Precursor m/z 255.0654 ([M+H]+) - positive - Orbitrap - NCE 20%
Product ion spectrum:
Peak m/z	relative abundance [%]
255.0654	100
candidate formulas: C6H12FN4O4P (+0.4 ppm), C15H10O4 (+0.8 ppm), C13H12F2OS (+1.7 ppm), C10H13F3O2S (-2.8 ppm); 15 CHNOPSFCl formulas within 5 ppm
formula: C15H10O4
